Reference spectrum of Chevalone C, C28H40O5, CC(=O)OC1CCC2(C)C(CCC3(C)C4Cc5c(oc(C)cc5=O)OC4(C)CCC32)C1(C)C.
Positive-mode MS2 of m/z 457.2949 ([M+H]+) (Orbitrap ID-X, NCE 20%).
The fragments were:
139.0390 39 C7H7O3+
149.1325 3 C11H17+
203.1799 3 C15H23+
207.1019 8 C12H15O3+
257.2268 3 C19H29+
259.2420 100 C19H31+
397.2741 64 C26H37O3+
457.2951 31 C28H41O5+
